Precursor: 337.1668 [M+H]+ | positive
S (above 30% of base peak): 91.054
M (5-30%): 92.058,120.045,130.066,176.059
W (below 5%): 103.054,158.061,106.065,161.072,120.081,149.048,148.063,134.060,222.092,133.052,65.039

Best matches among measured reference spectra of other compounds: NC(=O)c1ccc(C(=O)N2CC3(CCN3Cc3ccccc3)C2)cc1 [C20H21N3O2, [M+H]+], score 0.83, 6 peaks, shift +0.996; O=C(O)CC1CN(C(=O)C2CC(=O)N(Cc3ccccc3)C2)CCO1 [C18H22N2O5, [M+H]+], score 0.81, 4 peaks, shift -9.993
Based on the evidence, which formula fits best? C19H20N4O2
Fragment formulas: 158.061 C10H8NO+, 130.066 C9H8N+, 120.081 C8H10N+, 120.045 C7H6NO+, 106.065 C7H8N+, 103.054 C8H7+, 91.054 C7H7+
Characteristic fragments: 91.054 = benzyl/tropylium
Predicted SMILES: CCCOc1ccccc1NC(=O)c1cn(Cc2ccccc2)nn1
What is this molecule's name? 1-benzyl-N-(2-propoxyphenyl)-1H-1,2,3-triazole-4-carboxamide
Which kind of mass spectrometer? Bruker timsTOF Pro 2
Collision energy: 40 eV
CCS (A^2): 183.7
